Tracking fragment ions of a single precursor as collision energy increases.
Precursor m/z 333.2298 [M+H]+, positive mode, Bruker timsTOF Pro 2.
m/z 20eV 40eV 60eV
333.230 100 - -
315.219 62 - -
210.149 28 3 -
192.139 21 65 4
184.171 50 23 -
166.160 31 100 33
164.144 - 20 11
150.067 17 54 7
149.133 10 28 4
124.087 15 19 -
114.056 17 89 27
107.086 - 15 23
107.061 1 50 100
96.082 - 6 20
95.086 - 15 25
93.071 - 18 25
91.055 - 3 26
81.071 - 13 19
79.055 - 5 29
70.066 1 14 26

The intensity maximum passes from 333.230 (C18H29N4O2+) at low energy to 107.061 (C6H7N2+) at high energy.
Identify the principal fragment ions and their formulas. 315.219 C18H27N4O+, 210.149 C12H20NO2+, 192.139 C12H18NO+, 184.171 C11H22NO+, 166.160 C11H20N+, 164.144 C11H18N+, 150.067 C7H8N3O+, 149.133 C11H17+. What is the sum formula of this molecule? C18H28N4O2. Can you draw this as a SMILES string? CC1CCC(O)C(C2CCCN2C(=O)NCCc2cnccn2)C1.
